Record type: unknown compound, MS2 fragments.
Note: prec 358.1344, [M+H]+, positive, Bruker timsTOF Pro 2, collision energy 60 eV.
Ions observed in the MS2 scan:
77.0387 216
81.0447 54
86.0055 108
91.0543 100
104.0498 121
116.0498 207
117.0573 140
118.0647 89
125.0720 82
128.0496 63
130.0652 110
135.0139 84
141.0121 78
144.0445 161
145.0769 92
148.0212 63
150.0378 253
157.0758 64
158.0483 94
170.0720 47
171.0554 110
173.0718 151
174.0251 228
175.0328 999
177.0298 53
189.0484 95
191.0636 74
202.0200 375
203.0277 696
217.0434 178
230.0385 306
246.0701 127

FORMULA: C17H19N5O2S
SMILES: CSc1ncc(C(=O)N2CC(N3CCNC3=O)C2)n1-c1ccccc1
